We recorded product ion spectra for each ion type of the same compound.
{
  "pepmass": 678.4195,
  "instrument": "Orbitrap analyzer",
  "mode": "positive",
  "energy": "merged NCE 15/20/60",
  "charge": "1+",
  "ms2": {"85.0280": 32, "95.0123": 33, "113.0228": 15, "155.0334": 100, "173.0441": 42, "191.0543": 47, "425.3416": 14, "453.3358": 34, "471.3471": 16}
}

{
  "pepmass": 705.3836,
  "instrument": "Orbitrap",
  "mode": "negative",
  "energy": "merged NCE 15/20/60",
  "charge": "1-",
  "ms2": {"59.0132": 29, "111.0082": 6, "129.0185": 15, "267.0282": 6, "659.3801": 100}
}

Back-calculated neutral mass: 660.3857 from 678.4195 as [M+NH4]+; 660.3854 from 705.3836 as [M+HCOO]-.
Formula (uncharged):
C37H56O10
Assigned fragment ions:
from the [M+NH4]+ precursor, 453.3358 C30H45O3+, 191.0543 C7H11O6+, 173.0441 C7H9O5+, 155.0334 C7H7O4+, 95.0123 C5H3O2+
What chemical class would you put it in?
Prenol lipids
Which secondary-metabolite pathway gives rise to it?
Terpenoids > Triterpenoids > Oleanane triterpenoids
Identity:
gypsogenin-3-O-glucuronide
Propose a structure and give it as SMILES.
C1CC2(C)C(CCC3(C)C2CC=C2C4CC(C)(C)CCC4(C(=O)O)CCC23C)C(C)(C=O)C1OC1OC(C(=O)OC)C(O)C(O)C1O
Which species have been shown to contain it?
Silene vulgaris
